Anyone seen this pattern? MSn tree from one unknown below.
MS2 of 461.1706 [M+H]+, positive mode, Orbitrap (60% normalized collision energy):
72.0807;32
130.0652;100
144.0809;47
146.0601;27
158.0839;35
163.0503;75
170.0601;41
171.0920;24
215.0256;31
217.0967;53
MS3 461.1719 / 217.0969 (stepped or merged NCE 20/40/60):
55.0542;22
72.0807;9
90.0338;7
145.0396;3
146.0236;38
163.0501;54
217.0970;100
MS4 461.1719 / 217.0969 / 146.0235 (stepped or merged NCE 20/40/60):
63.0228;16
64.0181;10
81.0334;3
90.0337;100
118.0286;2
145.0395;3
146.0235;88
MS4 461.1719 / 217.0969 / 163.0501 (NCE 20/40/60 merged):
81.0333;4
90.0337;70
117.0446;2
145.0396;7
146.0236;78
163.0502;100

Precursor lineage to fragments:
C26H25N2O6+, minus C14H12O4 gives C12H13N2O2+, minus C4H6 gives C8H7N2O2+
Predicted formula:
C26H24N2O6
What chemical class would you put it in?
Organic acids and derivatives / Carboxylic acids and derivatives
Putative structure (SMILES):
O=C(COc1ccc2c3c(c(=O)oc2c1)CCCC3)NC(Cc1c[nH]c2ccccc12)C(=O)O
